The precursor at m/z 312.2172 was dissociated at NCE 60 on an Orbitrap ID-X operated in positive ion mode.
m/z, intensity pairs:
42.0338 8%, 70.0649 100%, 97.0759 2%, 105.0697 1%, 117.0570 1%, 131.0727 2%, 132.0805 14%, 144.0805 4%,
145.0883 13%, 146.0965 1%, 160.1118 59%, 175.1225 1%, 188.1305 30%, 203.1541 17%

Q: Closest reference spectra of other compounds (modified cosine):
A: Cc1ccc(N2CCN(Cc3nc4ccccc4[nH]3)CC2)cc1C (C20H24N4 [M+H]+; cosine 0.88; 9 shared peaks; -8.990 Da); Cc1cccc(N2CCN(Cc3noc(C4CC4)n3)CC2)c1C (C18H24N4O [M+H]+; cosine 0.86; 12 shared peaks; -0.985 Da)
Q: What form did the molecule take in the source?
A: [M+H]+
Q: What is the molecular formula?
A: C18H25N5
Q: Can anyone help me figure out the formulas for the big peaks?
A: 188.1305 C12H16N2+; 160.1118 C11H14N+; 70.0649 C4H8N+
Q: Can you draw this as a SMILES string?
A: Cc1cccc(N2CCN(Cc3nnc4n3CCC4)CC2)c1C
Q: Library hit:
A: 1-(2,3-dimethylphenyl)-4-({5H,6H,7H-pyrrolo[2,1-c][1,2,4]triazol-3-yl}methyl)piperazine
